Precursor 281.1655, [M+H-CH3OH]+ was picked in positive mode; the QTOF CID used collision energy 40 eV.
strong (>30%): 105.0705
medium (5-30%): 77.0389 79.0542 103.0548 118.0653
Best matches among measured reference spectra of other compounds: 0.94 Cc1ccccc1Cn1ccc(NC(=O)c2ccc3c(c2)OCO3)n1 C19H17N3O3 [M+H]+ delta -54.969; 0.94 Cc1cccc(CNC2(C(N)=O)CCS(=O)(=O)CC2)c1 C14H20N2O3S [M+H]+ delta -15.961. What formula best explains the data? C19H24N2O2. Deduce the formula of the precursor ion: C18H21N2O+. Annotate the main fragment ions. 105.0705 C8H9+, 79.0542 C6H7+, 77.0389 C6H5+. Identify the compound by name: 3-{[2-(methoxymethyl)phenyl]methyl}-1-methyl-1-[(2-methylphenyl)methyl]urea. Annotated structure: COCc1ccccc1CNC(=O)N(C)Cc1ccccc1C.
